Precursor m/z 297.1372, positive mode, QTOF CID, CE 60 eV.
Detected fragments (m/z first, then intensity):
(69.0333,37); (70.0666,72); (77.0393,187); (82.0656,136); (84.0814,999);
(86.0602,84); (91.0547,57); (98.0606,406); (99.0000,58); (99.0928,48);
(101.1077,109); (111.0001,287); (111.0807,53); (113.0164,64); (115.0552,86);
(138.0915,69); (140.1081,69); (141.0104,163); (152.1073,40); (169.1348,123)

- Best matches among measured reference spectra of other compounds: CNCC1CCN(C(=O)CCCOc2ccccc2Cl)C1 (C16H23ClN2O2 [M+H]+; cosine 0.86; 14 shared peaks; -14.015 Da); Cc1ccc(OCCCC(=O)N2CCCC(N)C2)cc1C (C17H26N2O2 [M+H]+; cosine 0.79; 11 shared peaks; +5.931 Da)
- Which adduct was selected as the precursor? [M+H]+
- Assigned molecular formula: C15H21ClN2O2
- Which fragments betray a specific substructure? 77.0393 = phenyl; 70.0666 = pyrrolinium (proline/pyrrolidine immonium)
- Functional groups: amide; primary amine; benzene ring; pyrrolidine; aryl chloride
- Identify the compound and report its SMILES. NCC1CCN(C(=O)CCCOc2ccccc2Cl)C1
- Compound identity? 1-[3-(aminomethyl)pyrrolidin-1-yl]-4-(2-chlorophenoxy)butan-1-one
